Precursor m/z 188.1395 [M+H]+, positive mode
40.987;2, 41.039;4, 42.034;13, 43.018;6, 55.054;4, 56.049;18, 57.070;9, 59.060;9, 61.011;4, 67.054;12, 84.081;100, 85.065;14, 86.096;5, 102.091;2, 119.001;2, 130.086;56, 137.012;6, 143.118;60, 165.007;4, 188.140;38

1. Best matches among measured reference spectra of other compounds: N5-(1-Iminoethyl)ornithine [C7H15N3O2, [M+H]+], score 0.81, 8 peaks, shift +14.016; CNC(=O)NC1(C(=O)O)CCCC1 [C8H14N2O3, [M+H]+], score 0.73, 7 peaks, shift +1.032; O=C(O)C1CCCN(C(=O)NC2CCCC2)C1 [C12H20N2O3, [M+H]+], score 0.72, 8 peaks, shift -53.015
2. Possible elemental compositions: C8H17N3O2 (+0.8 ppm)
3. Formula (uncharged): C8H17N3O2
4. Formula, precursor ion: C8H18N3O2+
5. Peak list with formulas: 143.118 C7H15N2O+; 130.086 C6H12NO2+; 85.065 C5H9O+; 84.081 C5H10N+; 56.049 C3H6N+
6. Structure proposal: CC(N)=NCCCCC(N)C(=O)O
7. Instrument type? Orbitrap ID-X, MSn scans merged into one pseudo-MS2
8. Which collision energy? NCE 20/30/40/60 merged
